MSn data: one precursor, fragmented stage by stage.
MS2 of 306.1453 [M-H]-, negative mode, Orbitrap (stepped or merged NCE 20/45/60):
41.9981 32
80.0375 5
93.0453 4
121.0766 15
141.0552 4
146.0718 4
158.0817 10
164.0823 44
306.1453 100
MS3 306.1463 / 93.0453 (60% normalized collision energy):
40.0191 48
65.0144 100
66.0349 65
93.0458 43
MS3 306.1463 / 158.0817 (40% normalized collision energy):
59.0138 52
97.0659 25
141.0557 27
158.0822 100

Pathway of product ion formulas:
C15H20N3O4-, minus C10H15NO4 gives C5H5N2-
C15H20N3O4-, minus C8H8N2O gives C7H12NO3-
formula: C15H21N3O4
smiles: O=C(O)CC1(NC(=O)C2CCc3cncn3C2)CCCOC1
